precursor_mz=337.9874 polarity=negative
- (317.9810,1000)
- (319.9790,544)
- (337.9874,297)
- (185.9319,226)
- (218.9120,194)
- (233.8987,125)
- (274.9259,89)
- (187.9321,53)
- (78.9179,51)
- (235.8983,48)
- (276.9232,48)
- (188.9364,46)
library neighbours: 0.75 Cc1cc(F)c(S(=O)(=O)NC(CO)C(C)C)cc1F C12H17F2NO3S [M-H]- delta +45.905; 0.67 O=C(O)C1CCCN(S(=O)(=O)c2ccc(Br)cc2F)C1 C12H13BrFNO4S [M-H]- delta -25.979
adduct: [M-H]-
neutral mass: 338.9940
formula: C11H15BrFNO3S
fragments: 317.9810 C11H13BrNO3S-, 274.9259 C8H6BrNO3S-, 218.9120 C6H4BrO2S-
neutral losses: FH (hydrogen fluoride) to 317.9810
rdbe: 4
smiles: CC(C)C(CO)NS(=O)(=O)c1cc(Br)ccc1F
instrument: Bruker timsTOF Pro 2
collision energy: 20 eV
ccs: 161.4
